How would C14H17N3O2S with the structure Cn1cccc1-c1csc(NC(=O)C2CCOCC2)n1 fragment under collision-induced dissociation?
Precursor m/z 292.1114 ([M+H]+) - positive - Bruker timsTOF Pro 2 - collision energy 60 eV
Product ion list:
(180.060,23) "C8H10N3S+"; (165.035,13); (153.048,29) "C7H9N2S+"; (147.079,6); (138.038,42); (136.022,13); (126.038,26); (123.014,16); (121.075,8); (120.068,12); (119.060,10); (112.022,15); (109.077,7); (107.061,6); (105.058,29); (104.050,8); (97.011,25); (94.065,100) "C6H8N+"; (82.065,17) "C5H8N+"; (67.055,7) "C5H7+"
Ion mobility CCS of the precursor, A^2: 168.5
